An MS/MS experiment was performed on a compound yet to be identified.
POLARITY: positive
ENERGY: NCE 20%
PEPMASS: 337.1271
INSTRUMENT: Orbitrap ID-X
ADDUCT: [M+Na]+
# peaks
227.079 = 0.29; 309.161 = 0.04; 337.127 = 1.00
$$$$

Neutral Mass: 314.1379
Precursor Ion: C16H18N4NaO3+
Fragments: 227.079 C11H12N2NaO2+
Formula: C16H18N4O3
Rdbe: 10
Groups: amide, pyridine, pyrrolidine
Smiles: Cc1ccc(OC2CCN(C(=O)c3cccn(C)c3=O)C2)nn1
